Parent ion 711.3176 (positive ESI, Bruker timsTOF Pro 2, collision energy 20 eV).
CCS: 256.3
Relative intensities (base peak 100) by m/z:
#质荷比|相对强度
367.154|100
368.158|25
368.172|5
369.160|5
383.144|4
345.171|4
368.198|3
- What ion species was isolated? [2M+Na]+
- Computed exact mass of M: 344.1649
- Neutral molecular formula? C18H21FN4O2
